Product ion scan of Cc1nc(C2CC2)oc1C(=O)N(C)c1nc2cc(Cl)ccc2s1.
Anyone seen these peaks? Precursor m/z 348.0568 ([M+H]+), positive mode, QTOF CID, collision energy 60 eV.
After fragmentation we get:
strong (>30%): 94.0656 122.0606
medium (5-30%): 78.0345
weak (<5%): 183.9623 148.9930 93.0578 67.0550
CCS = 182.6
